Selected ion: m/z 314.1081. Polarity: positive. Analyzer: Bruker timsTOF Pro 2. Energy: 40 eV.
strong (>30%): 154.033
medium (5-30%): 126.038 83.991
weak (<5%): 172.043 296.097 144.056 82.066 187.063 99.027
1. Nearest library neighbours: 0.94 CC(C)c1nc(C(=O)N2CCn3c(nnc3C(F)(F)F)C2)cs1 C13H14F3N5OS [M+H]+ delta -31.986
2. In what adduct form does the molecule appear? [M+H]+
3. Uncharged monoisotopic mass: 313.0997
4. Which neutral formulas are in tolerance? C15H21ClNO2P (+3.1 ppm), C15H15N5OS (+3.5 ppm), C12H25ClNO2PS (-7.6 ppm), C14H19NO5S (+7.8 ppm); 46 CHNOPSFCl formulas within 10 ppm
5. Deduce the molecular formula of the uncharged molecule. C15H15N5OS
6. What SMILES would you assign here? CC(C)c1nc(C(=O)Nc2cccc(-c3nnc[nH]3)c2)cs1
